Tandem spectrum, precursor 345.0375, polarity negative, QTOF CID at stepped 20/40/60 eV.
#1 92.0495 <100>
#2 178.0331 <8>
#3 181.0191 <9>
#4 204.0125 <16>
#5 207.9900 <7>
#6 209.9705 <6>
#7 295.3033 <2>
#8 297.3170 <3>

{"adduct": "[M-H]-", "formula": "C16H14N2O3S2", "smiles": "O=C(CS(=O)Cc1csc(-c2ccco2)n1)Nc1ccccc1"}
